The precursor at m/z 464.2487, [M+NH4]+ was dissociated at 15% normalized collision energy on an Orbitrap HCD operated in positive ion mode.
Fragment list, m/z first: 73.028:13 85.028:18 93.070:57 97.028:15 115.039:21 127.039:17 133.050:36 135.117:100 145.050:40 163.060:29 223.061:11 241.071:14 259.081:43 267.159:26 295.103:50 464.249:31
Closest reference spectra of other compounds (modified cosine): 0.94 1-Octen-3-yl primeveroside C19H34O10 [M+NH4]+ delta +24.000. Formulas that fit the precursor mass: C21H34O10 (-0.7 ppm), C17H31ClN8O4 (-1.8 ppm), C21H36FN2O3PS (-4.4 ppm), C21H30F4N4S (+4.8 ppm); 74 CHNOPSFCl formulas within 5 ppm. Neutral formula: C21H34O10. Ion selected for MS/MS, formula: C21H38NO10+. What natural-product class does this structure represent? Terpenoids > Monoterpenoids. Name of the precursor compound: [(1S,5R)-6,6-Dimethylbicyclo[3.1.1]hept-2-en-2-yl]methyl 6-O-alpha-L-arabinopyranosyl-beta-D-glucopyranoside. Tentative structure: CC1(C)C2CC=C(COC3OC(COC4OCC(O)C(O)C4O)C(O)C(O)C3O)C1C2. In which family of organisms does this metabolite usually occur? Crassulaceae.
